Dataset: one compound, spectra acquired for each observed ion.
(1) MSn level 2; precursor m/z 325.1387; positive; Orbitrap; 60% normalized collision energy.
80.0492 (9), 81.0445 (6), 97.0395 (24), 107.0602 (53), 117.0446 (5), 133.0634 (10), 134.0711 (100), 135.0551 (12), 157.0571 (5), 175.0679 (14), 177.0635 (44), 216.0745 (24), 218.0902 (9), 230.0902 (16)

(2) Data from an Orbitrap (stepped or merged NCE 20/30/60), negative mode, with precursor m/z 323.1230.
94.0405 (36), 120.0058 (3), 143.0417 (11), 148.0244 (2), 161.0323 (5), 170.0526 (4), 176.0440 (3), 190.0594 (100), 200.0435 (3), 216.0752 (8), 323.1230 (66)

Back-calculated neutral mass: 324.1314 from 325.1387 as [M+H]+; 324.1303 from 323.1230 as [M-H]-.
1. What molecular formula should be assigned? C14H15F3N6
2. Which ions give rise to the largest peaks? from the [M+H]+ precursor, 230.0902 C10H11F3N3+; 218.0902 C9H11F3N3+; 216.0745 C9H9F3N3+; 134.0711 C7H8N3+; 107.0602 C6H7N2+
3. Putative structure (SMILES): Cc1nc(N(C)C2CN(c3cnccn3)C2)cc(C(F)(F)F)n1
